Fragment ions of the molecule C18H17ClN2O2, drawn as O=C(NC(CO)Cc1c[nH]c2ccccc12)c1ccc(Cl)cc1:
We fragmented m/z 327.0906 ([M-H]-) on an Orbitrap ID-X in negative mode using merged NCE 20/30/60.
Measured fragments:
41.9981, 41 CNO-; 154.0059, 94 C7H5ClNO-; 154.0656, 14 C11H8N-; 172.0761, 17 C11H10NO-; 196.0164, 4 C9H7ClNO2-; 327.0901, 100 C18H16ClN2O2-
